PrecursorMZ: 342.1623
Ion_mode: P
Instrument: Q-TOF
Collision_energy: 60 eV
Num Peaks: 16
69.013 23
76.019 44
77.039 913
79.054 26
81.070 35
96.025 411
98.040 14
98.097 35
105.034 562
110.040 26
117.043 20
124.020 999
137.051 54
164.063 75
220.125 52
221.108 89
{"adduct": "[M+H]+", "formula": "C19H20FN3O2", "groups": "amide, benzene ring, pyridine, piperidine, aryl fluoride", "smiles": "O=C(NCC1CCCCN1C(=O)c1ccncc1F)c1ccccc1", "name": "N-{[1-(3-fluoropyridine-4-carbonyl)piperidin-2-yl]methyl}benzamide"}
